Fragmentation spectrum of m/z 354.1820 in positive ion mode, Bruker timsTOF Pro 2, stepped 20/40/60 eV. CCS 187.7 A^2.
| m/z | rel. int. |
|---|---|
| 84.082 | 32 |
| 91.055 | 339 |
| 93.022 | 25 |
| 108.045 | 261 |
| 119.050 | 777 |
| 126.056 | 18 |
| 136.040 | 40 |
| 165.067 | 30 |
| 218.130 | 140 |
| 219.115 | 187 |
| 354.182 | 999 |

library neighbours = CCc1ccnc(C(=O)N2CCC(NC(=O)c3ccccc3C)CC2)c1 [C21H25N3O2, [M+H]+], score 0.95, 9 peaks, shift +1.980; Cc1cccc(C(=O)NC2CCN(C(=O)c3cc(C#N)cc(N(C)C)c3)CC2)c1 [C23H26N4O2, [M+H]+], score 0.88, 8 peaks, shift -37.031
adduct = [M+H]+
candidate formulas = C17H24FN3O4 (-1.0 ppm), C20H23N3O3 (+2.2 ppm), C16H29ClFNO4 (-6.2 ppm); 46 CHNOPSFCl formulas within 10 ppm
formula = C20H23N3O3
fragments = 218.130 C12H16N3O+; 136.040 C7H6NO2+; 119.050 C8H7O+; 108.045 C6H6NO+; 91.055 C7H7+; 84.082 C5H10N+
diagnostic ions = 84.082 = tetrahydropyridinium (piperidine type)
smiles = COc1ccnc(C(=O)N2CCC(NC(=O)c3ccc(C)cc3)CC2)c1
